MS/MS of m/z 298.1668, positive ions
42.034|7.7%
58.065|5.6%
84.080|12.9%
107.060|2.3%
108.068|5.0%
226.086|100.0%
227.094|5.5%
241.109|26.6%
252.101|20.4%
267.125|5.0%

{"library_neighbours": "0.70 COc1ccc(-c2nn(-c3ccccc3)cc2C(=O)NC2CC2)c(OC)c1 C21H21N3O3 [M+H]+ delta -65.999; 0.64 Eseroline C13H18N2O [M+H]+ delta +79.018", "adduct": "[M+H]+", "candidate_formulas": "C8H21ClFN9 (+0.9 ppm), C16H19N5O (+1.9 ppm), C13H20FN5O2 (-2.0 ppm), C8H23N7O3S (+4.1 ppm), C15H24ClN3O (-4.3 ppm); 10 CHNOPSFCl formulas within 5 ppm", "formula": "C16H19N5O", "fragments": "252.101 C14H12N4O+; 241.109 C13H13N4O+; 226.086 C12H10N4O+; 84.080 C5H10N+; 42.034 C2H4N+", "class": "Amines", "smiles": "CN1CCN(c2cc3c(nn2)Oc2ccccc2N3C)CC1", "name": "Pipofezine", "instrument": "Orbitrap ID-X", "collision_energy": "60% (normalized)"}
